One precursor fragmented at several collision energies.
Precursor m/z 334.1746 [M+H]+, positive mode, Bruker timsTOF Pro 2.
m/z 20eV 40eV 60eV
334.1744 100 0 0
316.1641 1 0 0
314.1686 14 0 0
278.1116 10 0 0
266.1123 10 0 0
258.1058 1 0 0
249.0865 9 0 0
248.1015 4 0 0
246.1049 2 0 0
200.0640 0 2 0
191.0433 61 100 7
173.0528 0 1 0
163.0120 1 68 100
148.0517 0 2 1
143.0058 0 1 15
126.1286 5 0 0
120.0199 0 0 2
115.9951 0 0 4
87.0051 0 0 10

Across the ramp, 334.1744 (C15H23F3N3O2+) is the base peak at the low end and 163.0120 (C5H2F3N2O+) at the high end.
Formula	C15H22F3N3O2
Smiles	CC(C)C1CN(C(=O)c2cn(CC)nc2C(F)(F)F)CCCO1
Name	4-[1-ethyl-3-(trifluoromethyl)-1H-pyrazole-4-carbonyl]-2-(propan-2-yl)-1,4-oxazepane
